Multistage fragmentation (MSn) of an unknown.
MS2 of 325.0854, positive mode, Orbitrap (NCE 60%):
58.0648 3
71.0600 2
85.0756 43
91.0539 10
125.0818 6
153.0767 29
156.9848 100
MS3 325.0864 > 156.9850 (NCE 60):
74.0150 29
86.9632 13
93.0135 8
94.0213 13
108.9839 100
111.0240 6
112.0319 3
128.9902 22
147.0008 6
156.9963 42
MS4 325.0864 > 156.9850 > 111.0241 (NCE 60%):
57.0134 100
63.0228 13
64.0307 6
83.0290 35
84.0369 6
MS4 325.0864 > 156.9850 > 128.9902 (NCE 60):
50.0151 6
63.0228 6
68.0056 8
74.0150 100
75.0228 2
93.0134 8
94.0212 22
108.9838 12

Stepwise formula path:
C14H15ClFN4O2+ -(C7H12N4O)-> C7H3ClFO+ -(CO)-> C6H3ClF+
What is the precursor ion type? [M+H]+
Q: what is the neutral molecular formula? C14H14ClFN4O2
Candidate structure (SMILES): COc1ncc(NC(=O)c2ccc(F)cc2Cl)c(N(C)C)n1
